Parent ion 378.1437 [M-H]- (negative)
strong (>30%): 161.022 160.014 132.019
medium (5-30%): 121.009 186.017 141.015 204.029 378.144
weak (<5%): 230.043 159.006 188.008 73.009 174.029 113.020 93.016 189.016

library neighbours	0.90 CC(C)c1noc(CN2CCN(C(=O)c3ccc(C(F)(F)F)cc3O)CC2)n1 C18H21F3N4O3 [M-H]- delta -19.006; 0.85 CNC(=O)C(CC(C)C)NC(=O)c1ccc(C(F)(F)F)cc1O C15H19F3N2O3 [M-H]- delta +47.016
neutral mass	379.1508
formula	C19H20F3N3O2
fragments	204.029 C8H5F3NO2-; 186.017 C8H3F3NO-; 161.022 C7H4F3O-; 141.015 C7H3F2O-; 121.009 C7H2FO-
smiles	Cn1nccc1C1CC2CCC(C1)N2C(=O)c1ccc(C(F)(F)F)cc1O
instrument	Bruker timsTOF Pro 2
collision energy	60 eV
ccs	185.1
